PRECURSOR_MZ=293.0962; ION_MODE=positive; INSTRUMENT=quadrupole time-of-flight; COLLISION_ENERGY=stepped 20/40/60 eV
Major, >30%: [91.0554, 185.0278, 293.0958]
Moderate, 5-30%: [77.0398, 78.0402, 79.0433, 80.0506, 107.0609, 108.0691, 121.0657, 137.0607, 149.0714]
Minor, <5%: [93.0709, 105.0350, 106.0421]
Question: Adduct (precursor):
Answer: [M+H]+
Question: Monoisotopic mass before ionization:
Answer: 292.0882
Question: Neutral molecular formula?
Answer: C14H16N2O3S
Question: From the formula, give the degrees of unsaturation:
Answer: 8
Question: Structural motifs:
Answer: methoxy; aniline nitrogen; sulfonamide; benzene ring; pyridine
Question: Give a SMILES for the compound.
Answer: COc1ccc(S(=O)(=O)N(C)c2ccccn2)cc1C
Question: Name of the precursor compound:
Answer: 4-methoxy-N,3-dimethyl-N-(pyridin-2-yl)benzene-1-sulfonamide
